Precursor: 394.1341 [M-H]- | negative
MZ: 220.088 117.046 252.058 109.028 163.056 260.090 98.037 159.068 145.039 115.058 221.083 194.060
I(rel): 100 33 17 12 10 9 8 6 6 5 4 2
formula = C20H21N5O2S
fragments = 109.028 C6H5O2-
smiles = CC(C)C(Sc1nnc(-c2ccccc2)n1-c1ccccc1)C(=O)NC(N)=O
instrument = Bruker timsTOF Pro 2
collision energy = 60 eV
ccs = 202.4
